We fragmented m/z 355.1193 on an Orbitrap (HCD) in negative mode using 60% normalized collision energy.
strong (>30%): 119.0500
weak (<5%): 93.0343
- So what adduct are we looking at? [M-H]-
- Monoisotopic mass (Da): 356.1260
- Candidate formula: C20H20O6
- To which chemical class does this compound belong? Flavans
- Functional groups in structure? ketone, phenol, alcohol, benzene ring
- Which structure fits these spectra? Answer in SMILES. CC(C)(O)C1Oc2cc3c(cc2C1O)C(=O)CC(c1ccc(O)cc1)O3
